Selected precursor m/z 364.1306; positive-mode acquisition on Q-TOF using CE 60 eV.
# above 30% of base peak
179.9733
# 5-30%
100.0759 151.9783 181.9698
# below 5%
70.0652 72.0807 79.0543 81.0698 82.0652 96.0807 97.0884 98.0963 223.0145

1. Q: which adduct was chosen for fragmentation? [M+H]+
2. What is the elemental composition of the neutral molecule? C15H20F3N3O2S
3. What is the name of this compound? 4-{[(3R)-1-[2-(trifluoromethyl)-1,3-thiazole-4-carbonyl]piperidin-3-yl]methyl}morpholine
4. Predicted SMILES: O=C(c1csc(C(F)(F)F)n1)N1CCCC(CN2CCOCC2)C1
